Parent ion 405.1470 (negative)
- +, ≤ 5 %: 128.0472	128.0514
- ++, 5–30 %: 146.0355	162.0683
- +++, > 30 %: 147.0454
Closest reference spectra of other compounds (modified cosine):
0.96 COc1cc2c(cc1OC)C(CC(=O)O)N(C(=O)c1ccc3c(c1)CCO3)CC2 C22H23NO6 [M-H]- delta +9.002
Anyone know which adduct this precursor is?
[M-H]-
Which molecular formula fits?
C23H22N2O5
Top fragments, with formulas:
162.0683 C10H10O2-, 147.0454 C9H7O2-, 128.0514 C9H6N-
Precursor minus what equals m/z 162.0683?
C13H11N2O3
Identify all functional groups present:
carboxylic acid; amide; methoxy; benzene ring; pyridine
Canonical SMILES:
COc1cc2c(cc1OC)C(CC(=O)O)N(C(=O)c1cccc3cccnc13)CC2
Which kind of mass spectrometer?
Bruker timsTOF Pro 2
Collision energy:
60 eV
Collision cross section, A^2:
199.3
